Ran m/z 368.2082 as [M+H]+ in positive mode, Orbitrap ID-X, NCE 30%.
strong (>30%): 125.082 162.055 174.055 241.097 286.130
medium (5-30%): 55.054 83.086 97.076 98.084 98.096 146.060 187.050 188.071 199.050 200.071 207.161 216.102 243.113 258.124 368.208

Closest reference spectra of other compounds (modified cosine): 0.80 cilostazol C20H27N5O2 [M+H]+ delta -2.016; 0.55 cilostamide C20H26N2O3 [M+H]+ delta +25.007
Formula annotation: C20H25N5O2
Assign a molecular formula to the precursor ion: C20H26N5O2+
Fragment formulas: 286.130 C14H16N5O2+; 216.102 C13H14NO2+; 207.161 C11H19N4+; 200.071 C12H10NO2+; 174.055 C10H8NO2+; 162.055 C9H8NO2+; 125.082 C5H9N4+; 55.054 C4H7+
Functional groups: benzene ring; pyridine
Proposed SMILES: c1c(OCCCCc2nnnn2C2CCCCC2)ccc2[nH]c(=O)ccc12
Identified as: 3,4-Dehydro Cilostazol
